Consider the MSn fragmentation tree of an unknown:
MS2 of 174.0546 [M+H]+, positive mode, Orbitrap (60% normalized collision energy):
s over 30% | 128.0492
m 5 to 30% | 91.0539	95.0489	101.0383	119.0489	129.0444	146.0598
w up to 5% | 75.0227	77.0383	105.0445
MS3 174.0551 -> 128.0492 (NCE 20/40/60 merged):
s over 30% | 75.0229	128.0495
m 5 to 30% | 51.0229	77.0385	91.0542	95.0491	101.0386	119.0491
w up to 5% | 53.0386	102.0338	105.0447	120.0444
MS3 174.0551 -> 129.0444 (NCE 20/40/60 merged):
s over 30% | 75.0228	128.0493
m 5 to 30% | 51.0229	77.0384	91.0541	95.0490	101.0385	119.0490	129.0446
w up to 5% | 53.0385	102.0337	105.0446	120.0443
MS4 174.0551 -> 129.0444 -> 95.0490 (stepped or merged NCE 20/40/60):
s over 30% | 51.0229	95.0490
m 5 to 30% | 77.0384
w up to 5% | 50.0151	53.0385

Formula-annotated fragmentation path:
C10H8NO2+ -(CH2O2)-> C9H6N+
1. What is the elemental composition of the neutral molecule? C10H7NO2
2. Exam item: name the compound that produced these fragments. Isoquinoline-1-carboxylic acid
3. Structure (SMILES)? O=C(O)c1nccc2ccccc12
